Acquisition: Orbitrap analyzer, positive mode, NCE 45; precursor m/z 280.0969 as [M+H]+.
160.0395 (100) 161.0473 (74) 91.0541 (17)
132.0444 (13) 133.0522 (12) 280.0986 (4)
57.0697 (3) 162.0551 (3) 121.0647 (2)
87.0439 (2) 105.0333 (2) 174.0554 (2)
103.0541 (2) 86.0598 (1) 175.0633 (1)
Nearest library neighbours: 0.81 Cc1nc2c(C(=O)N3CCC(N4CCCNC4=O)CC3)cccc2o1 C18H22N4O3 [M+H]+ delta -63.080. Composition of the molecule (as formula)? C17H13NO3. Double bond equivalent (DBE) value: 12. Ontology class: Carbonyl compounds. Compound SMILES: O=C(COc1cccc2c(=O)[nH]ccc12)c1ccccc1.
